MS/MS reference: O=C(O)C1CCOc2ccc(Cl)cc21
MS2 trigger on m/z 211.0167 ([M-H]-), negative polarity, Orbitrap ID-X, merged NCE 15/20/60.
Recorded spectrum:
|| ProductMz || int || label ||
|| 126.9953 || 2 || C6H4ClO- ||
|| 145.0291 || 5 || C9H5O2- ||
|| 153.0109 || 14 || C8H6ClO- ||
|| 165.0109 || 3 || C9H6ClO- ||
|| 167.0264 || 100 || C9H8ClO- ||
|| 181.0058 || 25 || C9H6ClO2- ||
|| 211.0165 || 3 || C10H8ClO3- ||
